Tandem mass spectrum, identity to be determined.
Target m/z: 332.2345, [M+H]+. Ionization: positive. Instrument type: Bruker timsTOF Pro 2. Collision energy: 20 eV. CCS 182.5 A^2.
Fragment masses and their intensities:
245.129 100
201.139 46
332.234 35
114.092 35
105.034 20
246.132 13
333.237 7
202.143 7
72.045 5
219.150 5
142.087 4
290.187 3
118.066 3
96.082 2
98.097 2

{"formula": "C19H29N3O2", "smiles": "CCN(C(=O)N1CCCC(CNC(=O)c2ccccc2)C1)C(C)C"}
